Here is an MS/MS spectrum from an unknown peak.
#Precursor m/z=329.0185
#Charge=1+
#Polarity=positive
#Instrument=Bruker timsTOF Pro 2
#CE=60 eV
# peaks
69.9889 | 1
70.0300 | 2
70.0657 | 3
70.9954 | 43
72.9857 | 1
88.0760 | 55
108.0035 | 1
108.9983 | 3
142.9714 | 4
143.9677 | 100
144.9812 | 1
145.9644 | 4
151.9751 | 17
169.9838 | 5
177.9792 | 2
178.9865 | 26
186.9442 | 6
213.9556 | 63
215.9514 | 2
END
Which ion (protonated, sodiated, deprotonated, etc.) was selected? [M+H]+. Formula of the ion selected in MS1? C13H14ClN2O2S2+. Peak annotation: 213.9556 C8H5ClNS2+, 178.9865 C8H5NS2+, 108.9983 C5H3NS+, 88.0760 C4H10NO+, 70.0657 C4H8N+. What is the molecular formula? C13H13ClN2O2S2. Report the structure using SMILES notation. O=C(Cc1csc(-c2ccc(Cl)s2)n1)N1CCOCC1.
